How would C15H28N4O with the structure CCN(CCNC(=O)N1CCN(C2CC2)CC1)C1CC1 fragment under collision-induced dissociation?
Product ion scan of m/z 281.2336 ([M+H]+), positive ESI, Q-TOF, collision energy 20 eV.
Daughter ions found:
113.0710:30[C5H9N2O+] 127.1234:175[C7H15N2+] 155.1184:999[C8H15N2O+] 196.1449:432[C10H18N3O+] 281.2342:245[C15H29N4O+]
Collision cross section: 172.2
